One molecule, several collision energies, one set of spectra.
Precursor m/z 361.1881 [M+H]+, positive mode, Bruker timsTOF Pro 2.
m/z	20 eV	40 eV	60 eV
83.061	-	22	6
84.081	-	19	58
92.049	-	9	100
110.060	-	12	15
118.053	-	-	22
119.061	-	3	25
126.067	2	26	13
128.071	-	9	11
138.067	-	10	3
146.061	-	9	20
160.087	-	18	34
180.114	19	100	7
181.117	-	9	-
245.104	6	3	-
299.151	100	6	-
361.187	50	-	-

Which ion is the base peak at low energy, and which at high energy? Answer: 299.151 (C16H19N4O2+) and 92.049 (C6H6N+), respectively.
Question: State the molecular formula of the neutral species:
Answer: C18H24N4O4
Question: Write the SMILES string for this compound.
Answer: CC1NC(C(=O)N2CCC(OCCO)CC2)=NN(c2ccccc2)C1=O
